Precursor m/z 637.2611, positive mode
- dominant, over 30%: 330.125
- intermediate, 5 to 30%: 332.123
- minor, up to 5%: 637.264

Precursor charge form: [2M+Na]+. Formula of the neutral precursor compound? C15H21N3O2S. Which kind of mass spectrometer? Bruker timsTOF Pro 2. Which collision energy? 20 eV. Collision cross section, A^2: 242.1.
